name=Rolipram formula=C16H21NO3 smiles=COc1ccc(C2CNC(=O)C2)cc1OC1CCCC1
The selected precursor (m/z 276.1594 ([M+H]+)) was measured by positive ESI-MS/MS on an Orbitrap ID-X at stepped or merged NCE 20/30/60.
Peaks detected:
69.0698 6 C5H9+
84.0443 11 C4H6NO+
103.0540 74 C8H7+
105.0697 7 C8H9+
121.0646 7 C8H9O+
131.0490 83 C9H7O+
133.0646 4 C9H9O+
134.0599 6 C8H8NO+
137.0597 9 C8H9O2+
148.0516 4 C9H8O2+
149.0597 6 C9H9O2+
150.0676 6 C9H10O2+
159.0442 7 C10H7O2+
160.0520 4 C10H8O2+
163.0755 37 C10H11O2+
166.0865 10 C9H12NO2+
176.0469 13 C10H8O3+
191.0704 89 C11H11O3+
208.0971 100 C11H14NO3+
276.1599 93 C16H22NO3+
